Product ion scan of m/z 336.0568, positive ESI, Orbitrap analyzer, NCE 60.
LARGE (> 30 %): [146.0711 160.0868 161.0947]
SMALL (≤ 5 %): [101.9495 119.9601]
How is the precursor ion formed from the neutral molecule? [M+H]+. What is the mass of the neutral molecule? 335.0495. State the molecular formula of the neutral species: C15H14ClN3O2S. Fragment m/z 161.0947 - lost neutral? C6H4ClO2S. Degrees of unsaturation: 10. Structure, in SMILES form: Cc1cc2nc(NS(=O)(=O)c3ccc(Cl)cc3)[nH]c2cc1C.
